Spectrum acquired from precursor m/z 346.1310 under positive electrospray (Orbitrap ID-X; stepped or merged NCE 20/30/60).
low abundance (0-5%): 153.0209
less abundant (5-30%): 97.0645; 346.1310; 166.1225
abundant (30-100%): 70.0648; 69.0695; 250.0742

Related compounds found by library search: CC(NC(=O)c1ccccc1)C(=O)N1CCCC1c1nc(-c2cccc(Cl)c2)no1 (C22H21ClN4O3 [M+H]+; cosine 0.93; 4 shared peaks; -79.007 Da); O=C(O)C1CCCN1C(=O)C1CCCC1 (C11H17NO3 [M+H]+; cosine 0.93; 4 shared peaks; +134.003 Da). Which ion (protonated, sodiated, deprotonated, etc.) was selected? [M+H]+. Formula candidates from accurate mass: C14H18F3N5S (+0.6 ppm), C18H20ClN3O2 (-2.0 ppm), C11H17ClFN9O (+2.5 ppm); 32 CHNOPSFCl formulas within 5 ppm. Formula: C18H20ClN3O2. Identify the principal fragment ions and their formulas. 250.0742 C12H13ClN3O+; 70.0648 C4H8N+; 69.0695 C5H9+. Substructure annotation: amide; benzene ring; pyrrolidine; aryl chloride. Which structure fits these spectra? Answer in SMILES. O=C(C1CCCC1)N1CCCC1c1nc(-c2cccc(Cl)c2)no1. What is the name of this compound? 3-(3-CHLOROPHENYL)-5-(1-CYCLOPENTANECARBONYLPYRROLIDIN-2-YL)-1,2,4-OXADIAZOLE.
